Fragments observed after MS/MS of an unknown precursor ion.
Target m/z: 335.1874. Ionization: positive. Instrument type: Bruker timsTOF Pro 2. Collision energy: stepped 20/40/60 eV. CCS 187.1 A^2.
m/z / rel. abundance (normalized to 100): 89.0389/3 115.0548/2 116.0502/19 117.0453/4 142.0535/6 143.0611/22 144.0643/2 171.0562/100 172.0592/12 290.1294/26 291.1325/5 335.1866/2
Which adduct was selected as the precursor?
[M+H]+
MONOISOTOPIC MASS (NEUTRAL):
334.1794
Proposed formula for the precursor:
C20H23N4O+
Fragment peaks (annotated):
290.1294 C18H16N3O+, 171.0562 C10H7N2O+, 143.0611 C9H7N2+
Formula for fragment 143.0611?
C9H7N2+
What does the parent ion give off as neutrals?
C2H7N (dimethylamine or ethylamine) to 290.1294
Based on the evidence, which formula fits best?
C20H22N4O
RDB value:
12
What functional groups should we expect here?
amide, tertiary amine, benzene ring, pyrazole
Compound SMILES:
CN(C)C(CNC(=O)c1ccc(-n2cccn2)cc1)c1ccccc1
